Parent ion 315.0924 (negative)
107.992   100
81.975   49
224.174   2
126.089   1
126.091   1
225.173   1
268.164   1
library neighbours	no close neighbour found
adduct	[M-H]-
formula	C15H16N4O2S
fragments	107.992 C5H2NS-
smiles	Cn1cc(C2OCCCC2NC(=O)c2sccc2C#N)cn1
instrument	Bruker timsTOF Pro 2
collision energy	40 eV
ccs	174.7
